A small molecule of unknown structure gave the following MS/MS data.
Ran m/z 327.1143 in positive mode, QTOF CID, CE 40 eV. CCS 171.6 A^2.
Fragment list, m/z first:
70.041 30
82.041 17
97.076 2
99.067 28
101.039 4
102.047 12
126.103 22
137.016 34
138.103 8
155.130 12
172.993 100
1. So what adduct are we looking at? [M+H]+
2. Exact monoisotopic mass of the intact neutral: 326.1065
3. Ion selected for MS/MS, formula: C15H21Cl2N4+
4. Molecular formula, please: C15H20Cl2N4
5. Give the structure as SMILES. CC(C)Cn1ncnc1CNC(C)c1ccc(Cl)cc1Cl
